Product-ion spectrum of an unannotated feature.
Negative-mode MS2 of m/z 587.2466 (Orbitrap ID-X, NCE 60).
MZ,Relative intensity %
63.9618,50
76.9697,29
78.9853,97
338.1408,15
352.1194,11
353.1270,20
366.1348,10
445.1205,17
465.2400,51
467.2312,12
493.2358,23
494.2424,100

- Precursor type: [M-H]-
- Neutral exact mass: 588.2530
- Annotated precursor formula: C28H36FN6O5S-
- Write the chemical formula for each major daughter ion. 78.9853 CH3O2S-, 76.9697 CHO2S-, 63.9618 O2S-
- Composition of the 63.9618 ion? O2S-
- The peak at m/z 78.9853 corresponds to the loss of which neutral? C27H33FN6O3
- So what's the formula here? C28H37FN6O5S
- Determine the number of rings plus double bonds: 13
- Which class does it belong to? Organoheterocyclic compounds > Diazines > Pyrimidines and pyrimidine derivatives
- Groups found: alcohol; methoxy; tertiary amine; sulfonamide; benzene ring; pyridine; piperidine
- Putative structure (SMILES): COc1ncc(-c2nc(N3CCOCC3)nc3c(CN4CCC(C(C)(C)O)CC4)cc(F)cc23)cc1NS(C)(=O)=O
- Name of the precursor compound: linperlisib
